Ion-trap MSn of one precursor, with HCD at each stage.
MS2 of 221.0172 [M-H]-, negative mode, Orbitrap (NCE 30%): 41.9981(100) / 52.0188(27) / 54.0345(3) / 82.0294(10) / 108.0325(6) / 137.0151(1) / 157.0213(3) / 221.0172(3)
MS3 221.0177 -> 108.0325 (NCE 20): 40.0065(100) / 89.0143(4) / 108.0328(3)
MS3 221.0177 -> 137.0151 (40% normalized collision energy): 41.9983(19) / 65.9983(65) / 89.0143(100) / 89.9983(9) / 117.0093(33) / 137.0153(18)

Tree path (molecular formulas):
C7H4F3N2O3- -(C2F3O2)-> C5H4N2O-
C7H4F3N2O3- -(CH2F2O2)-> C6H2FN2O-
formula	C7H5F3N2O3
smiles	O=C(O)C1CC1c1nc(C(F)(F)F)no1
